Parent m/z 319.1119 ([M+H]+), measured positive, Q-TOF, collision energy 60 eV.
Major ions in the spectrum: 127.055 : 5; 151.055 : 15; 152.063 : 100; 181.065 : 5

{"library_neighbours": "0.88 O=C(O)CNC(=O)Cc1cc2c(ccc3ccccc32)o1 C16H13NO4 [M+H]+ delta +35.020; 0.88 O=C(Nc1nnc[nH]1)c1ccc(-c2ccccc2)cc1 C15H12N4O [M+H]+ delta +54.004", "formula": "C16H18N2O3S", "smiles": "CS(=O)(=O)NCCNC(=O)c1ccc(-c2ccccc2)cc1"}
